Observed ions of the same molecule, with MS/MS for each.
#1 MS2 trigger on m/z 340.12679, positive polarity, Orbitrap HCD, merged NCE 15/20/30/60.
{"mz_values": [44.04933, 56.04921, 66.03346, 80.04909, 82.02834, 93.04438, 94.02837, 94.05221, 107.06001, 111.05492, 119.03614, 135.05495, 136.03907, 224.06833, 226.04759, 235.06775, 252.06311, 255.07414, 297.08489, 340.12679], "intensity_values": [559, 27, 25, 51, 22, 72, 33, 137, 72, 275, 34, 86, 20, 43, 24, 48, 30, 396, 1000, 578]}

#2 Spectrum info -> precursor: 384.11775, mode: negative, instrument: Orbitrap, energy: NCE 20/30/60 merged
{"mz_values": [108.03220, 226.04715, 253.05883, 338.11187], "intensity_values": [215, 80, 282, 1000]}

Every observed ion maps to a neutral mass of 339.1195 from 340.12679 as [M+H]+, 339.1195 from 384.11775 as [M+HCOO]-.
Neutral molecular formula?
C16H16F3N3O2
MS2 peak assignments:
from the [M+H]+ precursor, 297.08489 C14H12F3N2O2+, 255.07414 C12H10F3N2O+, 111.05492 C5H7N2O+, 94.05221 C5H6N2+, 44.04933 C2H6N+
Any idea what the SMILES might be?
CC(N)CC(=O)Nc1ccc(Oc2ccc(C(F)(F)F)cc2)nc1
